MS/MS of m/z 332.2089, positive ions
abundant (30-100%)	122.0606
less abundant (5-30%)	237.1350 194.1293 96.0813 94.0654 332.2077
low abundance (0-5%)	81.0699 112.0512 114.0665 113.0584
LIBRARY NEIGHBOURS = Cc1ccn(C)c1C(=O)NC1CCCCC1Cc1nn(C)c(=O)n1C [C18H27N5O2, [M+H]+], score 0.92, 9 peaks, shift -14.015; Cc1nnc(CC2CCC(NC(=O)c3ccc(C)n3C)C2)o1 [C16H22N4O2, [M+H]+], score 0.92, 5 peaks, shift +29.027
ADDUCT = [M+H]+
CANDIDATE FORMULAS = C12H28F3N5S (-0.4 ppm), C17H25N5O2 (+2.4 ppm), C14H29ClF3N3 (+4.3 ppm); 17 CHNOPSFCl formulas within 10 ppm
FORMULA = C17H25N5O2
GROUPS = amide
SMILES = N(C(=O)c1ccc(C)n1C)C1CCCCC1Cc1n[nH]c(=O)n1C
INSTRUMENT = Bruker timsTOF Pro 2
COLLISION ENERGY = stepped 20/40/60 eV
CCS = 185.2
